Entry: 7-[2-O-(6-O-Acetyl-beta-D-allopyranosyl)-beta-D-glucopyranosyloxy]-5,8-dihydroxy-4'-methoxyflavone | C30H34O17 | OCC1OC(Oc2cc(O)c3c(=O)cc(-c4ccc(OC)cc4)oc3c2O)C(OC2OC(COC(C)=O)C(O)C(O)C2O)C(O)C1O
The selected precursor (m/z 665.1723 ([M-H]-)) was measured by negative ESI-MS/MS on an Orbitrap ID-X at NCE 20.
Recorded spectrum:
mz:59.0136 int:3 (C2H3O2-) / mz:73.0290 int:5 (C3H5O2-) / mz:101.0238 int:6 (C4H5O3-) / mz:299.0542 int:100 (C16H11O6-) / mz:665.1703 int:18 (C30H33O17-)
